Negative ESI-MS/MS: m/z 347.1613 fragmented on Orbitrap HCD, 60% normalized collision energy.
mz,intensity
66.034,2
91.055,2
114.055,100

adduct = [M-H]-
formula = C18H24N2O5
groups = carboxylic acid, amide, secondary amine, benzene ring, pyrrolidine
smiles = CC(NC(CCc1ccccc1)C(=O)O)C(=O)N1CCCC1C(=O)O
name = Enalaprilat
